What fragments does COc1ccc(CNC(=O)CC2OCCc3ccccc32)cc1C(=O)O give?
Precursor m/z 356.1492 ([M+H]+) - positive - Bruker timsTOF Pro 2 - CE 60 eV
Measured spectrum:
Peak m/z, Int., annotation
165.055, 19, C9H9O3+
133.065, 32, C9H9O+
133.029, 100, C8H5O2+
115.055, 7, C9H7+
105.071, 23, C8H9+
105.034, 37, C7H5O+
103.055, 7, C8H7+
91.055, 5, C7H7+
79.055, 6, C6H7+
77.039, 27, C6H5+
CCS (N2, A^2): 178.0
